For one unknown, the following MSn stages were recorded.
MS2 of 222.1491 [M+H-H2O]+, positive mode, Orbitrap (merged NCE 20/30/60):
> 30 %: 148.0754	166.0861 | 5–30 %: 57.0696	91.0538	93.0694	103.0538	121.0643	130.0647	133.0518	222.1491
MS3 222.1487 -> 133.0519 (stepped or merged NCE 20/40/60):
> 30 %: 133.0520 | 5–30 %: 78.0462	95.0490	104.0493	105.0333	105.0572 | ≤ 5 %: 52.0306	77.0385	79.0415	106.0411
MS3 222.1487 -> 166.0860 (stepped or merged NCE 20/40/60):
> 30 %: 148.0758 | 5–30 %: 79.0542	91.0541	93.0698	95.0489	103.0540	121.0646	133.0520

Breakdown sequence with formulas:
C13H20NO2+ -(C5H13O)-> C8H7NO+
C13H20NO2+ -(C4H8)-> C9H12NO2+
1. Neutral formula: C13H21NO3
2. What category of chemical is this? Benzyl alcohols
3. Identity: Salbutamol
4. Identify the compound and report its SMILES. CC(C)(C)NCC(O)c1ccc(O)c(CO)c1
